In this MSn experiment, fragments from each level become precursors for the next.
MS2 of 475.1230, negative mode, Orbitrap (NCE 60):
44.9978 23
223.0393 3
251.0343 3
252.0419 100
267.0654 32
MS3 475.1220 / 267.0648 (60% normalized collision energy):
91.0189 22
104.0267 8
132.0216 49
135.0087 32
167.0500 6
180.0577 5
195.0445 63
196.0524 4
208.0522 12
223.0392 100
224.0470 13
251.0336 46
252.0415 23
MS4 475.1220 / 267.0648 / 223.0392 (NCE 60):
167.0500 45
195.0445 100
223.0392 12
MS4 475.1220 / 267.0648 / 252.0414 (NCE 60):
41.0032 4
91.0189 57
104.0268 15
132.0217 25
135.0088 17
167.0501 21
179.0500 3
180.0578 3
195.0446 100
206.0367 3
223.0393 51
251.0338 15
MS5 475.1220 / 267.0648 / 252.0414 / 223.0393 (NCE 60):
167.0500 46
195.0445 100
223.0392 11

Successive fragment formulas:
C23H23O11-, minus C7H12O7 gives C16H11O4-, minus C2H4O gives C14H7O3-
C23H23O11-, minus C7H12O7 gives C16H11O4-, minus CH3 gives C15H8O4-, minus CHO gives C14H7O3-
{"adduct": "[M+HCOO]-", "formula": "C22H22O9", "class": "Isoflavonoids / Isoflavonoid O-glycosides", "np_class": "Shikimates and Phenylpropanoids; Isoflavonoids", "name": "Ononin", "smiles": "COc1ccc(-c2coc3cc(OC4OC(CO)C(O)C(O)C4O)ccc3c2=O)cc1"}
